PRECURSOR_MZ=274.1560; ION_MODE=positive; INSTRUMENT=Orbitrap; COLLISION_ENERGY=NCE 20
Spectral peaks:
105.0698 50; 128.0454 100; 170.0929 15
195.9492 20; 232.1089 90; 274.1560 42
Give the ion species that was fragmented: [M+H]+. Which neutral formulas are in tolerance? C8H19N9S (+1.1 ppm), C7H21ClFN7O (+2.6 ppm), C14H24ClNO2 (-3.1 ppm), C15H19N3O2 (+3.6 ppm); 8 CHNOPSFCl formulas within 5 ppm. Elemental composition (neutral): C15H19N3O2. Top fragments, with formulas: 232.1089 C12H14N3O2+, 128.0454 C4H6N3O2+, 105.0698 C8H9+. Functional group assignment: benzene ring; pyrimidine. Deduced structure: CC(Nc1cc(=O)n(C(C)C)c(=O)[nH]1)c1ccccc1. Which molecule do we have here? Mavacamten.
